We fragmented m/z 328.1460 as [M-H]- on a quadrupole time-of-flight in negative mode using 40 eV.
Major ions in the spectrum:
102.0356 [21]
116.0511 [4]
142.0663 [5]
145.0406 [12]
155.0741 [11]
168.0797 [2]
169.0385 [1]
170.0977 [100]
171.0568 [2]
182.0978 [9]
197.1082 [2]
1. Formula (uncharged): C21H19N3O
2. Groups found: amide; nitrile; benzene ring; indole; piperidine
3. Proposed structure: N#Cc1cccc(C(=O)N2CCC(c3cc4ccccc4[nH]3)CC2)c1
